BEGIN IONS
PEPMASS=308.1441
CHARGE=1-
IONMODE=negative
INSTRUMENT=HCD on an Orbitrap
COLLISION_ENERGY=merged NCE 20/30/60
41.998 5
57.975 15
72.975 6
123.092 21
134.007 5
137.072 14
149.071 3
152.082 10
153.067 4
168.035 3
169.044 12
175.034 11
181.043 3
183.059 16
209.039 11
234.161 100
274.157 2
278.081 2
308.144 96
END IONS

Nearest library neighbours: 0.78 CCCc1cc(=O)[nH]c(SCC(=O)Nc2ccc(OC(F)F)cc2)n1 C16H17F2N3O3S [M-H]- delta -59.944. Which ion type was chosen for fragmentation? [M-H]-. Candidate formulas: C15H23N3O2S (+0.9 ppm), C23H19N (-1.2 ppm), C14H25ClFNO3 (+2.2 ppm), C13H25FNO4P (+2.8 ppm), C13H28NO3PS (-4.4 ppm); 14 CHNOPSFCl formulas within 5 ppm. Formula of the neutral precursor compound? C15H23N3O2S. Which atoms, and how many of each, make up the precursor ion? C15H22N3O2S-. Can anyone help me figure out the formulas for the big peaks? 183.059 C8H11N2OS-; 137.072 C7H9N2O-; 57.975 CNS-. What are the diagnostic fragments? 41.998 = cyanate. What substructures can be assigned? amide; thioether; pyrimidine. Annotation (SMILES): CCc1c(C)[nH]c(SCC(=O)NC2CCCCC2)nc1=O.
